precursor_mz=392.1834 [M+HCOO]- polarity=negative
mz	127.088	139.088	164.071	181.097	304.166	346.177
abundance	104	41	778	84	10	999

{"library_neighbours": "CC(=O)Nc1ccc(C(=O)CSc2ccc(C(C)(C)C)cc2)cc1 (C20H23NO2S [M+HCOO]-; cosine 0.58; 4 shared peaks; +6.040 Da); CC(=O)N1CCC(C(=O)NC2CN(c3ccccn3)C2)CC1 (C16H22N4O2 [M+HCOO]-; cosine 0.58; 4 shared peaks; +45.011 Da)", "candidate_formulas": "C18H25N3O4 (+2.0 ppm), C11H22FN9O3 (+6.4 ppm), C9H24F3N9S (+7.1 ppm), C13H23F2N7O2 (-8.4 ppm); 35 CHNOPSFCl formulas within 10 ppm", "formula": "C18H25N3O4", "fragments": "346.177 C18H24N3O4-, 164.071 C9H10NO2-, 127.088 C6H11N2O-", "neutral_losses": "CH2O2 (formic acid from the adduct) to 346.177", "smiles": "COc1cc(C(=O)NCCC(=O)N2CCN(C(C)=O)CC2)ccc1C", "instrument": "Bruker timsTOF Pro 2", "collision_energy": "20/40/60 eV combined", "ccs": "194.7"}
